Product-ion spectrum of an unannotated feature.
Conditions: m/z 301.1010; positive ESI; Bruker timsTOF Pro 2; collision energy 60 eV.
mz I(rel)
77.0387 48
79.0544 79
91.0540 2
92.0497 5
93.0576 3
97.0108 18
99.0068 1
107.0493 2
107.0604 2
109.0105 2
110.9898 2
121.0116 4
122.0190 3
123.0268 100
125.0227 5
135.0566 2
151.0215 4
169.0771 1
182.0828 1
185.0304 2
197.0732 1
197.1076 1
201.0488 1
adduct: [M+H]+
neutral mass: 300.0932
formula: C16H16N2O2S
groups: amide, benzene ring, thiophene
smiles: CC(=O)Nc1cccc(NC(=O)c2sccc2C2CC2)c1
